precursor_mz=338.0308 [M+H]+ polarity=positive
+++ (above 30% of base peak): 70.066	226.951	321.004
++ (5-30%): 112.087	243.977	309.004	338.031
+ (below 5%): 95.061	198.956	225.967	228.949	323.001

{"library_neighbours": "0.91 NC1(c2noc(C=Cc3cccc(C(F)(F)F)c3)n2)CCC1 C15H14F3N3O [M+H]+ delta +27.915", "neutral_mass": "337.0226", "formula": "C14H13BrFN3O", "fragments": "321.004 C14H11BrFN2O+; 309.004 C13H11BrFN2O+; 198.956 C8H5BrF+; 112.087 C5H10N3+; 70.066 C4H8N+", "smiles": "C1CCC1(N)c1noc(C=Cc2cc(Br)ccc2F)n1", "instrument": "Bruker timsTOF Pro 2", "collision_energy": "20 eV", "ccs": "182.8"}
